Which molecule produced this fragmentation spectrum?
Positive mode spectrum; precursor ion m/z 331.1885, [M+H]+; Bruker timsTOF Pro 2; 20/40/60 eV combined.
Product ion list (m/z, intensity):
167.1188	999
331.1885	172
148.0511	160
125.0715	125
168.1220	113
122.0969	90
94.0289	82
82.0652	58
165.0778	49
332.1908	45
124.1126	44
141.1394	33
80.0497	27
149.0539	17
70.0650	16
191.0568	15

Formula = C16H22N6O2
Groups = tertiary amine; urea; pyrrolidine; furan
Smiles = O=C(NCc1nc(-c2ccco2)n[nH]1)NCC1CCN(C2CC2)C1
